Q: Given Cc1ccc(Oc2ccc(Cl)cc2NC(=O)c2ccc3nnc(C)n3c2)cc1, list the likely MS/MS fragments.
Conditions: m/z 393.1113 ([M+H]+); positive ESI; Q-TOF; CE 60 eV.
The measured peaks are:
77.039 [13]
92.037 [12]
93.045 [19]
105.045 [14]
106.052 [8]
121.040 [16]
132.056 [40]
133.064 [100]
154.066 [21]
155.062 [11]
163.019 [9]
168.080 [10]
182.062 [9]
183.061 [12]
191.014 [8]
196.077 [22]
197.083 [15]
217.029 [72]
285.053 [11]
